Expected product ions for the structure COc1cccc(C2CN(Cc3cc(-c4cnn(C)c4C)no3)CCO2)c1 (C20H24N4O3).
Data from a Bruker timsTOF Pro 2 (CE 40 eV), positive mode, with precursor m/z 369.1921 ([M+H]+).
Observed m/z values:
# high (over 30%)
176.108 [C11H14NO+],206.119 [C12H16NO2+]
# mid (5 to 30%)
96.045 [C5H6NO+],121.066 [C8H9O+],124.088,135.082 [C9H11O+],144.058 [C8H6N3+],145.065 [C10H9O+],147.078,148.088 [C8H10N3+],160.076 [C10H10NO+],161.085 [C8H9N4+],191.130 [C10H15N4+],219.125 [C11H15N4O+]
